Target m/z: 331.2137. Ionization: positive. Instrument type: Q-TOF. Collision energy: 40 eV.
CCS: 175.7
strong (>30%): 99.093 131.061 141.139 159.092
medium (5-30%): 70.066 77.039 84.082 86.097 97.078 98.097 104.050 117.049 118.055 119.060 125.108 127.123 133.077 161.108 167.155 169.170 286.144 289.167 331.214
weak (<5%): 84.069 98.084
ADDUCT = [M+H]+
FORMULA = C18H26N4O2
SMILES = CC(C)N1CCN(CCCn2c(-c3ccccc3)noc2=O)CC1
